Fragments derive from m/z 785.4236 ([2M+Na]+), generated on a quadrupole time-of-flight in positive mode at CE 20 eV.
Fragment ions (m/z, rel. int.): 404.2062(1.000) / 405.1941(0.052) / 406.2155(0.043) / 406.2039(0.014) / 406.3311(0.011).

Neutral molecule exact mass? 381.2165. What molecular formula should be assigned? C21H27N5O2.
